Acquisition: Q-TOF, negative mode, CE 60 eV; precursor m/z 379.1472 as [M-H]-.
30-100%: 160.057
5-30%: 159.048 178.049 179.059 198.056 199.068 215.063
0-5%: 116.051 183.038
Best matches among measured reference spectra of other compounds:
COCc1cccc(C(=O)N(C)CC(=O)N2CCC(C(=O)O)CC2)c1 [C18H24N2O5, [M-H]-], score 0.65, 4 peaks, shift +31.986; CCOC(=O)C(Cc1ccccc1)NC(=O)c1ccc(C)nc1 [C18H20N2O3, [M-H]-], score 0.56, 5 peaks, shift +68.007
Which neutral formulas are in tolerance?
C22H21FN2O3 (+2.3 ppm), C17H21F5N2O2 (+5.7 ppm), C9H26ClFN8O3S (+6.2 ppm), C17H30ClO5P (+6.7 ppm); 104 CHNOPSFCl formulas within 10 ppm
Anyone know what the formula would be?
C22H21FN2O3
Elemental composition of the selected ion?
C22H20FN2O3-
Groups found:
ester; amide; benzene ring; pyridine; aryl fluoride
Structure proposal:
CCOC(=O)C(Cc1ccccc1)NC(=O)c1cc(C)nc2cc(F)ccc12
